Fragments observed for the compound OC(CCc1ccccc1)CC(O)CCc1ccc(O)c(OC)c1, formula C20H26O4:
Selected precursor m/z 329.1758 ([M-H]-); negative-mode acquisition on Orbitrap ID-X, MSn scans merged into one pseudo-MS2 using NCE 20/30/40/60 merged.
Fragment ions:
{"peaks": [[109.0294, 73, "C6H5O2-"], [117.0710, 52, "C9H9-"], [121.0293, 39, "C7H5O2-"], [134.0373, 27, "C8H6O2-"], [135.0451, 175, "C8H7O2-"], [255.1743, 154, "C18H23O-"], [299.1636, 1000, "C19H23O3-"], [329.1737, 262]]}
